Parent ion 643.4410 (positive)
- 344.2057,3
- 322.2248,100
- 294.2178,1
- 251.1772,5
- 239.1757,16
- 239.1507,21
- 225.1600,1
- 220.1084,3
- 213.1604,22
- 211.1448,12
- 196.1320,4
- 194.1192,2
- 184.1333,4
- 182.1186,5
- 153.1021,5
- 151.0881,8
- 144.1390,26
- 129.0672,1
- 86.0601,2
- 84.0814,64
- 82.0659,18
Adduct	[2M+H]+
Formula	C16H27N5O2
Precursor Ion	C32H55N10O4+
Smiles	CC(C)CC1COCCN1C(=O)c1cn(C2CCNCC2)nn1
Instrument	Bruker timsTOF Pro 2
Collision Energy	40 eV
Ccs	272.8
